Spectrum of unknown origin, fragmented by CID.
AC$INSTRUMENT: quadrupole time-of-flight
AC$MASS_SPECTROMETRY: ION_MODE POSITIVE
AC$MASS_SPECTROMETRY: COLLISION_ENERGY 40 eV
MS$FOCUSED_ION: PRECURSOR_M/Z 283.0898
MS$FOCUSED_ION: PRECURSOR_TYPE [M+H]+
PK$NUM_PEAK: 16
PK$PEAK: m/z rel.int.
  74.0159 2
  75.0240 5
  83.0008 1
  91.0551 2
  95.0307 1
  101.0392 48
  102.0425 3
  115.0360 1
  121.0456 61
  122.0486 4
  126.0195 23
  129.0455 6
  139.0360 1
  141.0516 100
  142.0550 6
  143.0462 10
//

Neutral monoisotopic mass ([M+H]+): 283.0898 - 1.0073 = 282.0825 Da
36 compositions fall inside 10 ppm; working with C13H12F2N2O3 (+3.3 ppm; RDBE 8).
Product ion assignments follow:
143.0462 C5H7N2O3+, loss of C8H6F2
141.0516 C8H7F2+, loss of C5H6N2O3
126.0195 C5H4NO3+, loss of C8H9F2N
Possible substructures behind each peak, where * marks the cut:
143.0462 *NC(=O)c1cc(OC)no1
141.0516 *C(C)c1c(F)cccc1F
126.0195 *C(=O)c1cc(OC)no1
It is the C13H12F2N2O3 compound drawn as COc1cc(C(=O)NC(C)c2c(F)cccc2F)on1.
Closely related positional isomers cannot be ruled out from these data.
